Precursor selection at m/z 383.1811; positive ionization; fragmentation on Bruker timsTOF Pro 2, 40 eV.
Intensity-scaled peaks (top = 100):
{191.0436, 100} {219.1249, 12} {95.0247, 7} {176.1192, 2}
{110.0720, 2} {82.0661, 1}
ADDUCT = [M+H]+
FORMULA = C17H21F3N6O
SMILES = c1c(C(=O)N2CCC(c3nncn3C3CC3)CC2)cnn1CCC(F)(F)F
